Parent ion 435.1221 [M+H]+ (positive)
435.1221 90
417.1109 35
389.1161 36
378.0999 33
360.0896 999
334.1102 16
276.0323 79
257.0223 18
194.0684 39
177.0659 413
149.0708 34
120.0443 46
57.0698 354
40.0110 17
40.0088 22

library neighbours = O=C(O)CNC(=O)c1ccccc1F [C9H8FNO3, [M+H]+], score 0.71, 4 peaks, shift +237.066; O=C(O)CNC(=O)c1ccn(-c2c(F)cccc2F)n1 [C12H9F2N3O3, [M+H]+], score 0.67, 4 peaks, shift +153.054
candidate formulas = C20H22N2O7S (+0.1 ppm), C20H19F5O5 (-1.0 ppm), C20H20ClFN4O4 (-2.0 ppm), C14H23F4N4O3PS (-3.8 ppm), C14H24ClF5O7 (+4.0 ppm); 135 CHNOPSFCl formulas within 5 ppm
formula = C20H22N2O7S
fragments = 360.0896 C18H18NO5S+, 276.0323 C13H10NO4S+, 177.0659 C9H9N2O2+, 120.0443 C7H6NO+, 57.0698 C4H9+
diagnostic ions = 57.0698 = butyl cation
smiles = CC(C)(C)C(=O)Oc1ccc(S(=O)(=O)Nc2ccccc2C(=O)NCC(=O)O)cc1
name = Sivelestat
instrument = Orbitrap ID-X
collision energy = NCE 15
